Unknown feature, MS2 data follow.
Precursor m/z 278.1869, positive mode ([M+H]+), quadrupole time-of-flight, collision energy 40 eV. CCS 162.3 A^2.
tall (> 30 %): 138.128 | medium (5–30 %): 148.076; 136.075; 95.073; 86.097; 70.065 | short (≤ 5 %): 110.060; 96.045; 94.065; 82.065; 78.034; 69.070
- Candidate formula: C15H23N3O2
- Can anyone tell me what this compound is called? 2-[3-(pyridin-2-yloxy)pyrrolidin-1-yl]hexanamide
- Canonical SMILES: CCCCC(C(N)=O)N1CCC(Oc2ccccn2)C1
